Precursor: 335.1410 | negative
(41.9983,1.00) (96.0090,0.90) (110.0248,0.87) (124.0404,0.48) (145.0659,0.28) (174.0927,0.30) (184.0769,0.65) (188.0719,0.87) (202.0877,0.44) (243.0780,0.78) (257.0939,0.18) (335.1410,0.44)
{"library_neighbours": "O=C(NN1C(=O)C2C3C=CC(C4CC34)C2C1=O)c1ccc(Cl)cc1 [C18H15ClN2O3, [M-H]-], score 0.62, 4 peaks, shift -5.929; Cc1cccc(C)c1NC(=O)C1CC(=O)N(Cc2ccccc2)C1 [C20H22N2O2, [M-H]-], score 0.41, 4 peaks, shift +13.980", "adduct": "[M-H]-", "formula": "C20H20N2O3", "diagnostic_ions": "41.9983 = cyanate", "smiles": "C1=CC2C3CC3C1C1C(=O)N(CC(=O)Nc3cccc(C)c3)C(=O)C21", "instrument": "Orbitrap ID-X", "collision_energy": "45% (normalized)"}
